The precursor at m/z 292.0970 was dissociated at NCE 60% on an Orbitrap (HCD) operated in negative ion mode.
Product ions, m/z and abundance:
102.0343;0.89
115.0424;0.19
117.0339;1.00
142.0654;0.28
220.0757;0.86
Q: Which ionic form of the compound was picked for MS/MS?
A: [M-H]-
Q: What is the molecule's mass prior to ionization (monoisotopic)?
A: 293.1052
Q: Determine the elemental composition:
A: C18H15NO3
Q: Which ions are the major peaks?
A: 220.0757 C15H10NO-, 142.0654 C10H8N-, 115.0424 C8H5N-
Q: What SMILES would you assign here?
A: O=C(O)CCc1nc(-c2ccccc2)c(-c2ccccc2)o1
Q: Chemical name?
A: oxaprozin
